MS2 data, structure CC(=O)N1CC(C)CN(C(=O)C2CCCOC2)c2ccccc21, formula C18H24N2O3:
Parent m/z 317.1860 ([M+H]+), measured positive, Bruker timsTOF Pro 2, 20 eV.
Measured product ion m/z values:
+, 0-5% | 85.0638 / 257.1685 / 299.1724
++, 5-30% | 163.1244 / 275.1767
+++, 30-100% | 205.1353 / 317.1872
Collision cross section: 168.6
